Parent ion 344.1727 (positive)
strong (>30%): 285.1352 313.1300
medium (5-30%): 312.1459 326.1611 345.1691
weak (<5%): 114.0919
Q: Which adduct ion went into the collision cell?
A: [M+H]+
Q: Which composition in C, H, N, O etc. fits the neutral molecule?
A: C17H21N5O3
Q: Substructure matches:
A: amide, methoxy, pyridine, pyrrolidine, pyrazole
Q: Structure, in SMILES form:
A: CNC(=O)C1(COC)CCCN1C(=O)c1cc(-n2cccn2)ccn1
Q: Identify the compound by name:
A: 2-(methoxymethyl)-N-methyl-1-[4-(1H-pyrazol-1-yl)pyridine-2-carbonyl]pyrrolidine-2-carboxamide
Q: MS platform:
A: Bruker timsTOF Pro 2
Q: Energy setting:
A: 20 eV
Q: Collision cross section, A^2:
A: 260.3
